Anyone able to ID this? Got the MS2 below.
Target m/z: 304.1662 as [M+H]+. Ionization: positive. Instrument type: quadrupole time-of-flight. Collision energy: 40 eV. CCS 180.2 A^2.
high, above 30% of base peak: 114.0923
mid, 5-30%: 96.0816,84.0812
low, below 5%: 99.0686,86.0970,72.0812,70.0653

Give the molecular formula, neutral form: C16H21N3O3
Any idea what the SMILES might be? COc1cc(-c2noc(CN3CCOC(C)C3)n2)ccc1C
